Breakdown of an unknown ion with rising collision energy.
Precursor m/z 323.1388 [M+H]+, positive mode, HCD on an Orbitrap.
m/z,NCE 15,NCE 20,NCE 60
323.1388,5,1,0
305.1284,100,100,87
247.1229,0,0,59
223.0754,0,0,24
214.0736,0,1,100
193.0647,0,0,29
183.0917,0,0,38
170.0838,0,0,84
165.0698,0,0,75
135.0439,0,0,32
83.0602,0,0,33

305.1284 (C19H17N2O2+) rules the low-energy spectrum, and 214.0736 (C12H10N2O2+) rules the high-energy one.
- From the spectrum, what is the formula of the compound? C19H18N2O3
- Output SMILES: Cn1ccnc1CC(O)(c1ccccc1)c1ccc2c(c1)OCO2
